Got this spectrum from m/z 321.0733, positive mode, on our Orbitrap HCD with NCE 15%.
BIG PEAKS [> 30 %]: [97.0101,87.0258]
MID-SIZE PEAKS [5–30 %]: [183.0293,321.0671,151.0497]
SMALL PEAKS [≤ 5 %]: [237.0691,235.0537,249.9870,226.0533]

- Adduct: [M+H]+
- Best-fit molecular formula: C15H16N2O2S2
- Canonical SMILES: O=C(NCc1cccs1)c1cccnc1OC1CCSC1
